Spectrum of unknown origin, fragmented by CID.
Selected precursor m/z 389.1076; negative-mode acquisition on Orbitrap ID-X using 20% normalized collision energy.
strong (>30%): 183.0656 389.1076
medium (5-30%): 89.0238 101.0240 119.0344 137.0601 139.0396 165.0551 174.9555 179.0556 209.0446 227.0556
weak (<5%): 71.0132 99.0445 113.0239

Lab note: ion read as [M-H]-, so M = 389.1076 + 1.0073 = 390.1149 Da.
Within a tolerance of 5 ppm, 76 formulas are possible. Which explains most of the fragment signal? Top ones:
C13H14N10O5 0.0 ppm, 95%
C17H23FO7S +0.1 ppm, 95%
C15H17F3N4O5 -0.6 ppm, 95%
C11H24FN4O6PS +2.7 ppm, 86%
C16H22O11 -3.4 ppm, 95%
Tied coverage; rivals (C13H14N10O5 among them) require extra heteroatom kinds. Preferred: C16H22O11, -3.4 ppm, RDBE 6.
Fragment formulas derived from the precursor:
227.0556 C10H11O6-, loss of an anhydrohexose (C6H10O5)
209.0446 C10H9O5-, loss of a hexose (C6H12O6)
183.0656 C9H11O4-, loss of C7H10O7
179.0556 C6H11O6-, loss of C10H10O5
165.0551 C9H9O3-, loss of C7H12O8
137.0601 C8H9O2-, loss of C8H12O9
119.0344 C4H7O4-, loss of C12H14O7
101.0240 C4H5O3-, loss of C12H16O8
89.0238 C3H5O3-, loss of C13H16O8
Fragments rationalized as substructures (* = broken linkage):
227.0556 *OC1OC=C(C(=O)O)C2C(O)C=C(CO)C12
209.0446 *C1OC=C(C(=O)O)C2C(O)C=C(CO)C12
179.0556 *OC1OC(CO)C(O)C(O)C1O
165.0551 *C1=COC(*)C2C(CO)=CC(O)C12
Structural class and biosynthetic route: Terpenoids / Monoterpenoids / Iridoids monoterpenoids
What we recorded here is Deacetylasperulosidic acid, with formula C16H22O11 and SMILES O=C(O)C1=COC(OC2OC(CO)C(O)C(O)C2O)C2C(CO)=CC(O)C12.
